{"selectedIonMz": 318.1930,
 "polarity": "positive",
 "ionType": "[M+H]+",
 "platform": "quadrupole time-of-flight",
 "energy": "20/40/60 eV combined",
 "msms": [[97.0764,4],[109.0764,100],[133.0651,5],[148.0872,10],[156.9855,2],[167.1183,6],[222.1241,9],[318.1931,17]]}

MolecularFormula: C16H23N5O2
What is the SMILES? Cc1c(CNC(=O)C2CCCOC2c2ccnn2C)cnn1C
